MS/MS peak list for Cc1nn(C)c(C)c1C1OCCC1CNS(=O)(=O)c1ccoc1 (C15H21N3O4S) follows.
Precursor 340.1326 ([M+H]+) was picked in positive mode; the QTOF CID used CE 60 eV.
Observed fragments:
82.066:22[C5H8N+] 83.014:167 83.050:93[C5H7O+] 94.066:22[C6H8N+] 109.075:23[C6H9N2+] 111.092:172[C6H11N2+] 123.093:68[C7H11N2+] 130.980:999[C4H3O3S+] 135.093:78[C8H11N2+] 137.108:128[C8H13N2+] 139.088:25[C7H11N2O+] 149.108:37[C9H13N2+] 151.124:22[C9H15N2+] 179.118:46[C10H15N2O+]
